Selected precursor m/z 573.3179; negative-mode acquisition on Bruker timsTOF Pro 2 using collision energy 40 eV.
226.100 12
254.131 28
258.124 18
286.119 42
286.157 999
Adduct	[2M-H]-
Neutral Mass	287.1634
Formula	C16H21N3O2
Smiles	COCCC1(CNc2nc3ccccc3c(=O)[nH]2)CCC1
